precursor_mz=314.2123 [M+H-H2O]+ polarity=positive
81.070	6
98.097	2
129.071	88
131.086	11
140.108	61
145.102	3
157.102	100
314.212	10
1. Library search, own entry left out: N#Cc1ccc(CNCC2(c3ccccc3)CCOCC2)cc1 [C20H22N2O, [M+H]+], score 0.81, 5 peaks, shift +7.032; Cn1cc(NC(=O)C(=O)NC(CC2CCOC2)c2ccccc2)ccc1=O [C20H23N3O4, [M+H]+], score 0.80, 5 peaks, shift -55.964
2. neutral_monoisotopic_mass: 331.2147
3. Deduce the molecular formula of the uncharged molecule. C20H29NO3
4. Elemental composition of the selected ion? C20H28NO2+
5. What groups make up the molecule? amide; alcohol; benzene ring
6. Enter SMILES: O=C(CC1(O)CCCCC1)NC(CC1CCOC1)c1ccccc1
7. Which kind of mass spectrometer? Bruker timsTOF Pro 2
8. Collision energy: 20 eV
9. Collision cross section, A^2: 172.8
